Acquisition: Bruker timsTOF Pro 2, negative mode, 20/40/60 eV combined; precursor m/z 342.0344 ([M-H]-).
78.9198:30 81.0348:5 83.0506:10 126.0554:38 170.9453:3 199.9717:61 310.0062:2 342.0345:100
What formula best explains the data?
C14H18BrNO4
Can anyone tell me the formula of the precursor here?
C14H17BrNO4-
Main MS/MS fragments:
199.9717 C7H7BrNO-; 126.0554 C6H8NO2-; 83.0506 C5H7O-; 81.0348 C5H5O-; 78.9198 Br-
Are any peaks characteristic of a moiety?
78.9198 = bromide
Predicted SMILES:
COc1ccc(Br)cc1CNC(=O)CCCCC(=O)O
